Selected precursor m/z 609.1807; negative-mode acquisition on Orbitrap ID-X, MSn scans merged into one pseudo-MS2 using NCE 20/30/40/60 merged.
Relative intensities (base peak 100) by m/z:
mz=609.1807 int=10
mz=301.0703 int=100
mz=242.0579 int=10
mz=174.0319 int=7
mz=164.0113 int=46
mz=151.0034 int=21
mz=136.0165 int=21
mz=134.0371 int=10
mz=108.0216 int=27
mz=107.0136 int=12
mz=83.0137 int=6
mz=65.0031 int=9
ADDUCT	[M-H]-
FORMULA	C28H34O15
FRAGMENTS	301.0703 C16H13O6-, 164.0113 C8H4O4-, 108.0216 C6H4O2-
CLASS	Flavonoid glycosides
NP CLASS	Shikimates and Phenylpropanoids > Flavonoids > Flavanones
SMILES	COc1ccc(C2CC(=O)c3c(O)cc(OC4OC(COC5OC(C)C(O)C(O)C5O)C(O)C(O)C4O)cc3O2)cc1O
NAME	hesperidin
MAIN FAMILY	Rutaceae
